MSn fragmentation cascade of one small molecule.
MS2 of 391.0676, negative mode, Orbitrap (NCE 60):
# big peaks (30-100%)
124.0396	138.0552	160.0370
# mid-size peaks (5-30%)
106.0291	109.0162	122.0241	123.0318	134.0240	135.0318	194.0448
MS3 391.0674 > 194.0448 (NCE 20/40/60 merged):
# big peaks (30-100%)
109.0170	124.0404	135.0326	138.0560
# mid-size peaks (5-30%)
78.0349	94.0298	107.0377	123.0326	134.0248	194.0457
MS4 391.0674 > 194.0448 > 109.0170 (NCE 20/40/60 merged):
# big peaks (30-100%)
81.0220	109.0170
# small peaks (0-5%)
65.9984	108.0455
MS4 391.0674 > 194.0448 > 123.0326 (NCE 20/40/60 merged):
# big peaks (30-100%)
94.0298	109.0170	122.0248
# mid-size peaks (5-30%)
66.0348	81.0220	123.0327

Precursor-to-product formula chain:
C16H15ClF3N2O4- -(C7H7ClF3N)-> C9H8NO4- -(C4H5O2)-> C5H3NO2-
C16H15ClF3N2O4- -(C7H7ClF3N)-> C9H8NO4- -(C3H3O2)-> C6H5NO2-
Adduct	[M+Cl]-
Formula	C16H15F3N2O4
Smiles	COc1cn(CC(=O)Nc2cccc(C(F)(F)F)c2)c(CO)cc1=O
